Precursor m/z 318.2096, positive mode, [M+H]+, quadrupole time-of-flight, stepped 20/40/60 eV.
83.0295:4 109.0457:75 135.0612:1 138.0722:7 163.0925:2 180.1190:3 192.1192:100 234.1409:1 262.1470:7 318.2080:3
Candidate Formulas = C14H25F2N5O (-1.2 ppm), C17H24FN5 (+2.4 ppm), C11H26F3N5O2 (-4.8 ppm), C14H28FN5S (-8.3 ppm); 8 CHNOPSFCl formulas within 10 ppm
Formula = C17H24FN5
Neutral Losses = C4H8 (butene) to 262.1470
Rdbe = 8
Smiles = CC(C)(C)n1nnnc1CN(Cc1cccc(F)c1)C1CCC1
